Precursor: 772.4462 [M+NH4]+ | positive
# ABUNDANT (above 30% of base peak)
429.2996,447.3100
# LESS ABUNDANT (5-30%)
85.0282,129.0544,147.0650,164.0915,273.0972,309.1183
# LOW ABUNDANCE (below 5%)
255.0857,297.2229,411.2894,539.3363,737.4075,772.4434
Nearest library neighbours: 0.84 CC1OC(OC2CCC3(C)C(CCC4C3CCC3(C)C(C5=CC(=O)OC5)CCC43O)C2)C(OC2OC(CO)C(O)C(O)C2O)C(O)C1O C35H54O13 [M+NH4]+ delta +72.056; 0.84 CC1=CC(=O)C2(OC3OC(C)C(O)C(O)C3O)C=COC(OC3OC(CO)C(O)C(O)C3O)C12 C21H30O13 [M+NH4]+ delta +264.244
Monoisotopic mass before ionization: 754.4140
Molecular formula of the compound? C39H62O14
Structure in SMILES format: CC1CCC2(OC1)OC1CC3C4CC(=O)C5CC(OC6OC(CO)C(O)C(O)C6OC6OC(C)C(O)C(O)C6O)CCC5(C)C4CCC3(C)C1(O)C2C
Can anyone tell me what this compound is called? 25(R)-3
MS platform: Orbitrap ID-X
Collision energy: 15% (normalized)
